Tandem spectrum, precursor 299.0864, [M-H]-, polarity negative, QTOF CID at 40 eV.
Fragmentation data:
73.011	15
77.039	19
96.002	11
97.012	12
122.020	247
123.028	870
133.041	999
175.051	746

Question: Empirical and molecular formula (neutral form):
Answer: C16H16N2O2S
Question: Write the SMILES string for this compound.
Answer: c1(C2CC2)ccsc1C(=O)Nc1cccc(NC(C)=O)c1
